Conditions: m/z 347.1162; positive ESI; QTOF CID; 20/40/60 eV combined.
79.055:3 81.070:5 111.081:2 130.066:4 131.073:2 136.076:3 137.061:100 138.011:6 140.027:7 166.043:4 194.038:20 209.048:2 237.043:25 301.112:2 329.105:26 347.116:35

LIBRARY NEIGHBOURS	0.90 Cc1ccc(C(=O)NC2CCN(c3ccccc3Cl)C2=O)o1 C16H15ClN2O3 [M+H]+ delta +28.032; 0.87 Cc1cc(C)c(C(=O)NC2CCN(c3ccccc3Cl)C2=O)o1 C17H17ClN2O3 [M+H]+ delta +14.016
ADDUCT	[M+H]+
FORMULA	C18H19ClN2O3
FRAGMENTS	329.105 C18H18ClN2O2+, 237.043 C11H10ClN2O2+, 194.038 C10H9ClNO+, 140.027 C7H7ClN+, 137.061 C8H9O2+
SMILES	CCc1oc(C(=O)NC2CCN(c3ccccc3Cl)C2=O)cc1C
